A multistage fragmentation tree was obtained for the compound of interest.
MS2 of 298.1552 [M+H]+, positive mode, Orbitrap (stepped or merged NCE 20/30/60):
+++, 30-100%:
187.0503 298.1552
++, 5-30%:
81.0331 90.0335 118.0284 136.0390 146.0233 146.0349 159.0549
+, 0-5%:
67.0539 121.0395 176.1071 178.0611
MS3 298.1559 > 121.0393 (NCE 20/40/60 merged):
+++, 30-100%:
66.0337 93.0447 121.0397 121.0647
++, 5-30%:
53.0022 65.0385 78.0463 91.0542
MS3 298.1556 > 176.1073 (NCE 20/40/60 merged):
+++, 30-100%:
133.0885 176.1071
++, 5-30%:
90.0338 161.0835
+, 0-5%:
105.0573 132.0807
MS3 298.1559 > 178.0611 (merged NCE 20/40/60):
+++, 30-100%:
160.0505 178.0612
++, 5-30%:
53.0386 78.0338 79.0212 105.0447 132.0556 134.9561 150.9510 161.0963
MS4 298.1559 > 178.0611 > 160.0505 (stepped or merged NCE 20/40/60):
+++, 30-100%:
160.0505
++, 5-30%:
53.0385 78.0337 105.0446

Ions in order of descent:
C17H20N3O2+ -(C6H6N2O)-> C11H14NO+
- What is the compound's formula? C17H19N3O2
- Translate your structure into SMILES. Cc1nnc(-c2ccc(C(=O)N3CCC(C4CC4)C3)cc2)o1
